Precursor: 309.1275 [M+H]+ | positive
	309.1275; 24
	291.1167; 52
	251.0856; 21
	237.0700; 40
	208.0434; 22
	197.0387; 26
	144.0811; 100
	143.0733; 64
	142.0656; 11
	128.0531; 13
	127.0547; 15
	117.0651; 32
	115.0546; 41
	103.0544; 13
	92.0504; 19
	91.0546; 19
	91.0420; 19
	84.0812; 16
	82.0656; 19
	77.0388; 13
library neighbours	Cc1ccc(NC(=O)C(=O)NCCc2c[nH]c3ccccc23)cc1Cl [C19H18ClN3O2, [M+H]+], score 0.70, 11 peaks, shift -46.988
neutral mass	308.1195
formula	C15H20N2O3S
groups	alcohol; aniline nitrogen; sulfonamide; benzene ring; piperidine; alkyne
smiles	CC#CCNc1cccc(S(=O)(=O)N2CCC(O)CC2)c1
instrument	Bruker timsTOF Pro 2
collision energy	stepped 20/40/60 eV
ccs	172.6
